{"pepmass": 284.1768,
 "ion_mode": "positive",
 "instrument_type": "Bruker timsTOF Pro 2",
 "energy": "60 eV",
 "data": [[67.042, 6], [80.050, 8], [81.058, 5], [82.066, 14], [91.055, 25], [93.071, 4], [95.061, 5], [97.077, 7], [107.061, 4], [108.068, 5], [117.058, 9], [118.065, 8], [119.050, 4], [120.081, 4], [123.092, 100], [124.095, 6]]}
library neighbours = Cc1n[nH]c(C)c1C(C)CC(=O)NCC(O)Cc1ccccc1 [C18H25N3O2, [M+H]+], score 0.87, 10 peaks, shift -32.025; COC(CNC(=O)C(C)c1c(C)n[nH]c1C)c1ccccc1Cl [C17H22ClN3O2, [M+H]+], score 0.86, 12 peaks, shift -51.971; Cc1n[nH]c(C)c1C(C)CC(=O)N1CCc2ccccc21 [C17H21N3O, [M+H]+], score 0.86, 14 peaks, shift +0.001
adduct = [M+H]+
formula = C17H21N3O
precursor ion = C17H22N3O+
fragments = 123.092 C7H11N2+, 91.055 C7H7+, 82.066 C5H8N+
diagnostic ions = 91.055 = benzyl/tropylium
smiles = Cc1n[nH]c(C)c1C(C)CC(=O)N1Cc2ccccc2C1
